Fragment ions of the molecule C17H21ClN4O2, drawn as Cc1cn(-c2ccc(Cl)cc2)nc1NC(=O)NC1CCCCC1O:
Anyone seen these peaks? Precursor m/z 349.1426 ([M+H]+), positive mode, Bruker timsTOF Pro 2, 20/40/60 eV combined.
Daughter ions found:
79.0548 62 C6H7+
81.0703 224 C6H9+
98.0969 632 C6H12N+
110.9999 33 C6H4Cl+
116.1075 259 C6H14NO+
126.0111 33
130.0655 73
131.0721 75
132.0702 34
138.0112 36
153.0221 32
155.0614 104
164.0266 74
191.0376 96 C10H8ClN2+
206.0486 31 C10H9ClN3+
208.0645 813 C10H11ClN3+
234.0437 781 C11H9ClN3O+
251.0697 203 C11H12ClN4O+
331.1331 289 C17H20ClN4O+
349.1436 999 C17H22ClN4O2+
